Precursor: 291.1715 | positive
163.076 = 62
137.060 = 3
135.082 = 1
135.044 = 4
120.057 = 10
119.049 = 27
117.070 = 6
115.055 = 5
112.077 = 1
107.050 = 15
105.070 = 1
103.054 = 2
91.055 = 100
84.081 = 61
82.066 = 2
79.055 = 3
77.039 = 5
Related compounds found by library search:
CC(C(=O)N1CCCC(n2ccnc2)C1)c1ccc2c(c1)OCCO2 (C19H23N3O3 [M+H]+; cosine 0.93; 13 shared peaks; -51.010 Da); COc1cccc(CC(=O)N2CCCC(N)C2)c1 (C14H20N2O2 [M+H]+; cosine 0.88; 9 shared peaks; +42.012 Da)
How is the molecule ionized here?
[M+H]+
Formula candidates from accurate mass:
C16H22N2O3 (+4.1 ppm), C13H26N2O3S (-7.5 ppm), C10H23N6O2P (+7.6 ppm); 16 CHNOPSFCl formulas within 10 ppm
Which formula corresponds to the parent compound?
C16H22N2O3
Formula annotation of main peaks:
163.076 C10H11O2+; 91.055 C7H7+; 84.081 C5H10N+
What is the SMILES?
O=C(NCCc1ccc2c(c1)OCCO2)C1CCCNC1
Any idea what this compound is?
N-[2-(2,3-dihydro-1,4-benzodioxin-6-yl)ethyl]piperidine-3-carboxamide
Instrument:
Bruker timsTOF Pro 2
CE:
60 eV
